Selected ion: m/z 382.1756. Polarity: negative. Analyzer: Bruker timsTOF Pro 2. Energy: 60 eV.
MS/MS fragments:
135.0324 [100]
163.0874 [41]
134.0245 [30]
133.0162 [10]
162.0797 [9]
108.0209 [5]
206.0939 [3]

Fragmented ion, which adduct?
[M-H]-
State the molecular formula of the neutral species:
C21H25N3O4
Predicted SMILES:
CCOc1ccc2c(c1)C(NC(=O)c1c[nH]c(C(=O)N3CCCC3)c1)CCO2
